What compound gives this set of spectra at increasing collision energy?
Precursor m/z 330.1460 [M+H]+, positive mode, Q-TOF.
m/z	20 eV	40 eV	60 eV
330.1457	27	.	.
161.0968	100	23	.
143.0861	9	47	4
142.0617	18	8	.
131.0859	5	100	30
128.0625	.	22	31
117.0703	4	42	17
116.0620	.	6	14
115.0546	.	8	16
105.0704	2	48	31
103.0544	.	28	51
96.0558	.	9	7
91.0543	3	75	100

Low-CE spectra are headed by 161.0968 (C11H13O+); high-CE spectra are headed by 91.0543 (C7H7+).
1. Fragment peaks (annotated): 161.0968 C11H13O+, 143.0861 C11H11+, 142.0617 C5H8N3O2+, 131.0859 C10H11+, 128.0625 C10H8+, 117.0703 C9H9+, 116.0620 C9H8+, 115.0546 C9H7+
2. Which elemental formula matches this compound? C17H19N3O4
3. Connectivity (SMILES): O=C(O)Cn1ccc(NC(=O)C2(c3ccccc3)CCOCC2)n1
